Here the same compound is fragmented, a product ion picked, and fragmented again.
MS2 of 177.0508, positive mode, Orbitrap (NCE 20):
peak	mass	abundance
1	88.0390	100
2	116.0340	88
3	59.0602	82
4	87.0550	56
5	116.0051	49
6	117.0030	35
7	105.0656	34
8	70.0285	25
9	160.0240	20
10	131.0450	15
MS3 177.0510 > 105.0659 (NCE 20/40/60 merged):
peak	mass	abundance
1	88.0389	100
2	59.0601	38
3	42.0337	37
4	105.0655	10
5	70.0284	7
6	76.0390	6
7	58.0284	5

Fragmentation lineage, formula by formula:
C5H9N2O5+ -(C2O3)-> C3H9N2O2+
1. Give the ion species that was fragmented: [M+H]+
2. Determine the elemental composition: C5H8N2O5
3. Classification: Organic acids and derivatives > Carboxylic acids and derivatives > Amino acids, peptides, and analogues
4. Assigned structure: NC(CNC(=O)C(=O)O)C(=O)O
5. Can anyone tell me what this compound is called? Dencichin
6. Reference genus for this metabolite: Lathyrus
